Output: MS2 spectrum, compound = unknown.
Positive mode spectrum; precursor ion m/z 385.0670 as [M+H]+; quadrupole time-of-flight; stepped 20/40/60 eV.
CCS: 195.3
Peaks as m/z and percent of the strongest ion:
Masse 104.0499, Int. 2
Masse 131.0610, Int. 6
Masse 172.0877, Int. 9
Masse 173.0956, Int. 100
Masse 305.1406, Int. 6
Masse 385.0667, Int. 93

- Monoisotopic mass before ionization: 384.0586
- Which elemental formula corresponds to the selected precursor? C18H18BrN4O+
- Interpreted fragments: 305.1406 C18H17N4O+, 172.0877 C10H10N3+
- Deduce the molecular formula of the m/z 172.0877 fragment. C10H10N3+
- From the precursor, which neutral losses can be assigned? BrH (hydrogen bromide) to 305.1406
- Identify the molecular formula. C18H17BrN4O
- Determine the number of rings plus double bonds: 12
- Substructures: amide, benzene ring, aryl bromide
- Output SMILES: Cc1ccc(NC(=O)c2ccc(-n3nc(C)nc3C)cc2)c(Br)c1
